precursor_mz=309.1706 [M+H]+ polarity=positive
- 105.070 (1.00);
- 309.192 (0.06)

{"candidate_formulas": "C8H18F2N10O (0.0 ppm), C14H25FO6 (-0.6 ppm), C18H20N4O (-1.3 ppm), C13H20F4N4 (+3.0 ppm), C11H17FN10 (+3.7 ppm); 13 CHNOPSFCl formulas within 5 ppm", "formula": "C18H20N4O", "smiles": "C(=O)(NCc1ccc(C)cc1)c1cc(C(C)C)n2nccc2n1", "name": "N-[(4-METHYLPHENYL)METHYL]-7-(PROPAN-2-YL)PYRAZOLO[1,5-A]PYRIMIDINE-5-CARBOXAMIDE", "instrument": "Orbitrap ID-X", "collision_energy": "20% (normalized)"}
